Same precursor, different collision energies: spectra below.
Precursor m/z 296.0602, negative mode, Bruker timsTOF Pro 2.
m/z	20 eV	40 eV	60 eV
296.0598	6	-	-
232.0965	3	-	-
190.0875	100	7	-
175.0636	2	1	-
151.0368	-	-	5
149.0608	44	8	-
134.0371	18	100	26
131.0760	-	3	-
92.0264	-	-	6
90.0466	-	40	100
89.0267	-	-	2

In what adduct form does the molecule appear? [M-H]-
Fragment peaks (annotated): 134.0371 C8H6O2-, 90.0466 C7H6-
Chemical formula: C13H15NO5S
Canonical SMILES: COC(=O)c1ccc(S(=O)(=O)CC(=O)NC2CC2)cc1
